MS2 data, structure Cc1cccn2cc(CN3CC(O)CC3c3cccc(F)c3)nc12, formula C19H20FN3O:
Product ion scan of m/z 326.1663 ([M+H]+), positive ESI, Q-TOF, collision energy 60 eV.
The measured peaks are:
**MINOR (0-5%)** 91.0550 118.0658
**DOMINANT (30-100%)** 92.0500 119.0608 145.0765
